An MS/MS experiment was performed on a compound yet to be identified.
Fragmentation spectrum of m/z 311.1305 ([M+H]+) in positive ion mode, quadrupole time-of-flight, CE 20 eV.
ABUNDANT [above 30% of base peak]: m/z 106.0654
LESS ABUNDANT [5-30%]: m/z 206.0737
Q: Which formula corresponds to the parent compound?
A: C17H15FN4O
Q: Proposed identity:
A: 4-fluoro-N-{1-[2-(pyridin-4-yl)ethyl]-1H-pyrazol-3-yl}benzamide
Q: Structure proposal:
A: O=C(Nc1ccn(CCc2ccncc2)n1)c1ccc(F)cc1
